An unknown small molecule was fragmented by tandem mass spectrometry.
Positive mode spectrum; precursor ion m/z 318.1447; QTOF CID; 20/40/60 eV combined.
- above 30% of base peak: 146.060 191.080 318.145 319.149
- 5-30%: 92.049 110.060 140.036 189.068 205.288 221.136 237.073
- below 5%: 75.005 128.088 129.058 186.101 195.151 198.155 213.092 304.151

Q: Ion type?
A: [M+H]+
Q: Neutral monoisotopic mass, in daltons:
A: 317.1376
Q: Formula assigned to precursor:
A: C16H20N3O4+
Q: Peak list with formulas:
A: 191.080 C10H11N2O2+; 146.060 C9H8NO+; 110.060 C6H8NO+; 92.049 C6H6N+
Q: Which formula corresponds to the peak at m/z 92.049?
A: C6H6N+
Q: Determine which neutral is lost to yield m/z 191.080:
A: C6H9NO2
Q: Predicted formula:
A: C16H19N3O4
Q: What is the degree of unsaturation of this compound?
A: 9
Q: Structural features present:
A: amide; lactam; pyridine; morpholine
Q: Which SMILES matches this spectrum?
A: CN1C(=O)COC(C(=O)N2CCOC3CC32)C1c1cccnc1
